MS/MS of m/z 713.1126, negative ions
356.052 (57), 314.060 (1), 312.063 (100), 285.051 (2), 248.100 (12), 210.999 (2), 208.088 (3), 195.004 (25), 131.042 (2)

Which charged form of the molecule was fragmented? [2M-H]-
Write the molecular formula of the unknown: C14H13F2N3O4S
Fragmentation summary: 195.004 C5H5F2N2O2S-
Known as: 1-{[1-(2,2-difluoroethyl)-1H-pyrazol-4-yl]sulfonyl}-2,3-dihydro-1H-indole-7-carboxylic acid
Identify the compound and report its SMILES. O=C(O)c1cccc2c1N(S(=O)(=O)c1cnn(CC(F)F)c1)CC2
MS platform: Bruker timsTOF Pro 2
CE: 40 eV
Collision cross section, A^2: 240.0
